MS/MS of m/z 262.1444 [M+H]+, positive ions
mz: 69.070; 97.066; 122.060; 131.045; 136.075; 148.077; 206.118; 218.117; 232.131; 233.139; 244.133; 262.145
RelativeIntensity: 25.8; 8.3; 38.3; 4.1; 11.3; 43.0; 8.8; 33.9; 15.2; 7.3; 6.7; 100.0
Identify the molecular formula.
C15H19NO3
Assigned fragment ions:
218.117 C13H16NO2+; 148.077 C9H10NO+; 122.060 C7H8NO+
SMILES:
O=C(Nc1ccc(OC2COC2)cc1)C1CCCC1
Which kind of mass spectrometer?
Bruker timsTOF Pro 2
CE:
20 eV
Collision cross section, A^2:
167.5
